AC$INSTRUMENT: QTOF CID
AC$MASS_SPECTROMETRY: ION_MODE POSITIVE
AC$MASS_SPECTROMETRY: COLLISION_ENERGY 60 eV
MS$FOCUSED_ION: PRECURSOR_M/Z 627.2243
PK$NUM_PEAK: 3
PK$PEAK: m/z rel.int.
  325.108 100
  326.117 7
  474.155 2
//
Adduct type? [2M+Na]+. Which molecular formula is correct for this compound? C15H15FN4O2.
